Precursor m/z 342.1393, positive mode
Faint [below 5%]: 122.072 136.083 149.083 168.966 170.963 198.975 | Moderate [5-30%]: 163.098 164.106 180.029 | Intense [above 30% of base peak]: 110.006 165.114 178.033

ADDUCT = [M+H]+
FORMULA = C17H19N5OS
FRAGMENTS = 178.033 C9H8NOS+; 165.114 C8H13N4+; 163.098 C8H11N4+; 149.083 C7H9N4+; 122.072 C6H8N3+
SMILES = Cc1oc(-c2ccsc2)nc1CN1CCn2c(nnc2C2CC2)C1
INSTRUMENT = Bruker timsTOF Pro 2
COLLISION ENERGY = 40 eV
CCS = 173.5
